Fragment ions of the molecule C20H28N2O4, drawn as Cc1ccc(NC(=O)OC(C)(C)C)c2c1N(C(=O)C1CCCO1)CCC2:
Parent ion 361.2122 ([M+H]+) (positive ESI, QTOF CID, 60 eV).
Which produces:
71.0493  0.58 | 135.0924  0.60 | 144.0818  0.31 | 161.0717  0.51 | 163.1236  0.31 | 179.0824  0.30 | 187.0870  0.32 | 201.1030  1.00
CCS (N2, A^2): 188.7
